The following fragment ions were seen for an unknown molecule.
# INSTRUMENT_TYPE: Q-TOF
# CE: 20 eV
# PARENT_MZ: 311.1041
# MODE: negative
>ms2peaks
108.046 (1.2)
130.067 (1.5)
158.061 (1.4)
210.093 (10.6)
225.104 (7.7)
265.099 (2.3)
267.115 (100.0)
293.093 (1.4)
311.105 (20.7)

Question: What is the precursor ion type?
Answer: [M-H]-
Question: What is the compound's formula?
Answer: C17H16N2O4
Question: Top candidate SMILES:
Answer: Cn1cc(C(=O)N2Cc3ccccc3CC2C(=O)O)ccc1=O
